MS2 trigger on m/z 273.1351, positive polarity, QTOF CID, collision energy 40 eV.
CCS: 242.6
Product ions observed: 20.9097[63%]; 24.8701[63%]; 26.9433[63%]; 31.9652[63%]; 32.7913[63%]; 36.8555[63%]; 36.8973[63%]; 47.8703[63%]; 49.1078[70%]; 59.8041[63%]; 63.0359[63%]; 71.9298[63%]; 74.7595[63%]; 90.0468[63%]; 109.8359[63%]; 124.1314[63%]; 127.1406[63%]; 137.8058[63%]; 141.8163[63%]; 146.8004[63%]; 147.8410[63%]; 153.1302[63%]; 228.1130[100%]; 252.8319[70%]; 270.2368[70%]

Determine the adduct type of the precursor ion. [M+H]+
Provide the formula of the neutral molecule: C14H16N4O2
Identify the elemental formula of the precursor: C14H17N4O2+
Formula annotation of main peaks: 228.1130 C13H14N3O+
Propose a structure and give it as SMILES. CC(c1nc(-c2ccc(NC(N)=O)cc2)no1)C1CC1
Name: {4-[5-(1-cyclopropylethyl)-1,2,4-oxadiazol-3-yl]phenyl}urea
